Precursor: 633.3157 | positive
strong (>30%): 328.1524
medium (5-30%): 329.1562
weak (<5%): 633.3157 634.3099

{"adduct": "[2M+Na]+", "neutral_mass": "305.1627", "formula": "C17H23NO4", "fragments": "328.1524 C17H23NNaO4+", "instrument": "Bruker timsTOF Pro 2", "collision_energy": "20 eV", "ccs": "234.7"}
